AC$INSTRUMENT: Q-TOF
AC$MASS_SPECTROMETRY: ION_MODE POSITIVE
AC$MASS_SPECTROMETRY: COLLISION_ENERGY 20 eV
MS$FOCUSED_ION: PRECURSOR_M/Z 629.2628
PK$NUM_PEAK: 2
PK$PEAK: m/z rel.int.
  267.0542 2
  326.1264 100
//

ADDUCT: [2M+Na]+
FORMULA: C11H21N5O3S
